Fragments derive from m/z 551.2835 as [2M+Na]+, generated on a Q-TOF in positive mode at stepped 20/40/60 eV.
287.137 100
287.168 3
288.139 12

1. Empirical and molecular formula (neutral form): C14H20N2O3
2. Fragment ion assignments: 287.137 C14H20N2NaO3+
